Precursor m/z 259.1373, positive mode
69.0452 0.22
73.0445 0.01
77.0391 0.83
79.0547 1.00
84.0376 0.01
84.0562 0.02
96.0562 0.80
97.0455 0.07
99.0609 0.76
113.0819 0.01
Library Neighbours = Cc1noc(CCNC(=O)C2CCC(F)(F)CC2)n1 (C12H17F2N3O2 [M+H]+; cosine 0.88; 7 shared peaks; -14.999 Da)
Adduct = [M+H]+
Candidate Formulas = C13H20ClFN2 (+0.5 ppm), C11H16F2N4O (+3.1 ppm), C9H21F2N2O2P (-3.3 ppm); 10 CHNOPSFCl formulas within 10 ppm
Formula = C11H16F2N4O
Fragments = 96.0562 C4H6N3+, 79.0547 C6H7+, 77.0391 C6H5+
Smiles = Cn1cnc(CNC(=O)C2CCC(F)(F)CC2)n1
Name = 4,4-difluoro-N-[(1-methyl-1H-1,2,4-triazol-3-yl)methyl]cyclohexane-1-carboxamide
Instrument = Bruker timsTOF Pro 2
Collision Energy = 60 eV
Ccs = 160.9
